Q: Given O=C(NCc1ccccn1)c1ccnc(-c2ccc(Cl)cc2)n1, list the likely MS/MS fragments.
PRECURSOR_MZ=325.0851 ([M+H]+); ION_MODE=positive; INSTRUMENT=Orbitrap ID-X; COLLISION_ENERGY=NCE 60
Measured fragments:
- 65.0385:31
- 92.0493:28 C6H6N+
- 110.0599:100
- 135.0551:5 C7H7N2O+
- 138.0104:7
- 155.0601:3 C10H7N2+
- 162.0103:8
- 189.0212:21 C10H6ClN2+
- 191.0368:10 C10H8ClN2+
